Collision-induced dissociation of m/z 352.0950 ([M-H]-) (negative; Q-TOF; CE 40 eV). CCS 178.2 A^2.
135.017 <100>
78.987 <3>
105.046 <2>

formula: C13H18F3N3O3S
precursor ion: C13H17F3N3O3S-
fragments: 135.017 C4H2F3N2-, 78.987 CH3O2S-
smiles: CC(CCS(C)(=O)=O)NC(=O)c1cc(C(F)(F)F)nn1C1CC1
name: 1-cyclopropyl-N-(4-methanesulfonylbutan-2-yl)-3-(trifluoromethyl)-1H-pyrazole-5-carboxamide
